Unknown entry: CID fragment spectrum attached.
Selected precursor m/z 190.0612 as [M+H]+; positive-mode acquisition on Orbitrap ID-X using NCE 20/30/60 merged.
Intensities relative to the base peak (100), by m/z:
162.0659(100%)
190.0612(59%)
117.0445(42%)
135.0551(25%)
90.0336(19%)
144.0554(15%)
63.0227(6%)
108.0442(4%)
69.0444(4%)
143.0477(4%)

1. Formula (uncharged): C9H7N3O2
2. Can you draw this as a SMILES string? O=C(O)c1cccc(-n2cccn2)n1
